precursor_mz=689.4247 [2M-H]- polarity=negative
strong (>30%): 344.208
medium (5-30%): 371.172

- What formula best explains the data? C18H27N5O2
- Molecular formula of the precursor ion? C36H53N10O4-
- Instrument: Bruker timsTOF Pro 2
- Which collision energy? stepped 20/40/60 eV
- CCS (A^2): 265.9
